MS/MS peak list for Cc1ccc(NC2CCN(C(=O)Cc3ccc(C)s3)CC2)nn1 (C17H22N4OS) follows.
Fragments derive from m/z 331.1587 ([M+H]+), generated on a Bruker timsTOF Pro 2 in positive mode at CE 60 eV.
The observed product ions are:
111.027:100 110.072:36 84.081:15 77.039:11 78.047:7 67.054:5 82.065:4 122.071:4 148.087:4 93.045:3
